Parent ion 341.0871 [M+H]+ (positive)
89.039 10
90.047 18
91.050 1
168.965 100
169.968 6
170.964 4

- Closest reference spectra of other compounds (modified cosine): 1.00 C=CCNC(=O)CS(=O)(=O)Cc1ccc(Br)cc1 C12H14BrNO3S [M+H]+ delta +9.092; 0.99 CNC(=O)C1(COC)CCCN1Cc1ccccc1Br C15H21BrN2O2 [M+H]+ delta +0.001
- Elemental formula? C15H21BrN2O2
- What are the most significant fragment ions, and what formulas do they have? 168.965 C7H6Br+, 90.047 C7H6+, 89.039 C7H5+
- Calc. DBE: 6
- Compound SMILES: CNC(=O)C1(COC)CCCN1Cc1cccc(Br)c1
- MS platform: Bruker timsTOF Pro 2
- Energy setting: 60 eV
